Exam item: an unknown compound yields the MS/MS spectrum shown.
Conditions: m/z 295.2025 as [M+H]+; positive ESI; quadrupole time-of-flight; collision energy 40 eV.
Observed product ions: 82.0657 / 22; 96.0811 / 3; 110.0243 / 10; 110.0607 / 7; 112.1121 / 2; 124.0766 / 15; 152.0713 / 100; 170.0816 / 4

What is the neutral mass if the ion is [M+H]+? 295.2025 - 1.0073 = 294.1952 Da.
Within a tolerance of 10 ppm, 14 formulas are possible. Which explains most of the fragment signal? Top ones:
C9H26N8OS +0.7 ppm, 78%
C16H26N2O3 +3.0 ppm, 100%
C14H28F2N2S +3.7 ppm, 19%
C11H27ClN6O +5.9 ppm, 71%
Top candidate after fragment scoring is C16H26N2O3 at +3.0 ppm with RDBE 5.
Diagnostic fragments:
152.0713 C8H10NO2+, loss of C8H17NO
124.0766 C7H10NO+, loss of C9H17NO2
110.0607 C6H8NO+, loss of C10H19NO2
110.0243 C5H4NO2+, loss of C11H23NO
96.0811 C6H10N+, loss of C10H17NO3
82.0657 C5H8N+, loss of C11H19NO3
Fragment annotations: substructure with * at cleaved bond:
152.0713 *C(=O)c1nc(C(C)C)oc1C
124.0766 *c1nc(C(C)C)oc1C
110.0243 *C(=O)c1nc(*)oc1C
Spectrum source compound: COC1CCN(C(=O)c2nc(C(C)C)oc2C)CC1(C)C, C16H26N2O3.
